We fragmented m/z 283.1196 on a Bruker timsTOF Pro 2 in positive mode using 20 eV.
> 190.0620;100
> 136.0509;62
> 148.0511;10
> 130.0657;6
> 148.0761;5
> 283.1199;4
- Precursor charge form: [M+H]+
- MolecularFormula: C15H14N4O2
- Identify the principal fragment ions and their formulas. 190.0620 C9H8N3O2+, 148.0761 C9H10NO+, 148.0511 C7H6N3O+, 136.0509 C6H6N3O+, 130.0657 C9H8N+
- Structural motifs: amide, benzene ring, pyridine
- 2D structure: O=C(CCn1nc2ccccn2c1=O)Nc1ccccc1
- Best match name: 3-{3-oxo-2H,3H-[1,2,4]triazolo[4,3-a]pyridin-2-yl}-N-phenylpropanamide
